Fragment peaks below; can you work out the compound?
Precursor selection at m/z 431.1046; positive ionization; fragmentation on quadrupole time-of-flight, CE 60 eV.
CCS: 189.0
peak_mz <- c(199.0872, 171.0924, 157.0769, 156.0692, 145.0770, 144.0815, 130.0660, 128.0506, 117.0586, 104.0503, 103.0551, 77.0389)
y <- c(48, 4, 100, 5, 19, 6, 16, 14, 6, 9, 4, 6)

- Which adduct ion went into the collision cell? [M+H]+
- Predicted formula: C21H20Cl2N4O2
- SMILES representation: CN(CC(=O)Nc1c(Cl)cccc1Cl)C(=O)CCc1cnn(-c2ccccc2)c1
